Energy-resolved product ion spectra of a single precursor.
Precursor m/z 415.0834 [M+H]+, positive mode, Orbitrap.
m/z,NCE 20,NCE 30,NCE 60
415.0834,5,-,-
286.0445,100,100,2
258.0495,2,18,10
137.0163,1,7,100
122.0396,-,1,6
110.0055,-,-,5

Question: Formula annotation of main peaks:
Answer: 286.0445 C14H9FN3OS+; 258.0495 C13H9FN3S+
Question: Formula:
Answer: C20H13F3N4OS
Question: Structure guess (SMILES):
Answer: O=C(CSc1nccn2nc(-c3ccc(F)cc3)cc12)Nc1ccc(F)cc1F
